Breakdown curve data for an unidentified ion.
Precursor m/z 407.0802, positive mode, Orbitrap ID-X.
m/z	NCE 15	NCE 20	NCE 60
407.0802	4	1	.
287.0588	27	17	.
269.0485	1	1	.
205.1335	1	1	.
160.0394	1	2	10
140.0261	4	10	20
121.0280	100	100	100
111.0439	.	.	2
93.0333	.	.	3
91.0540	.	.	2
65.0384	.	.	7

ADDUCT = [M+H]+
FRAGMENTS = 287.0588 C15H12ClN2O2+, 160.0394 C9H6NO2+, 140.0261 C7H7ClN+, 121.0280 C7H5O2+
FORMULA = C22H15ClN2O4
SMILES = O=C(Nc1ccc(Cl)cc1CN1C(=O)c2ccccc2C1=O)c1ccccc1O
NAME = CPPHA
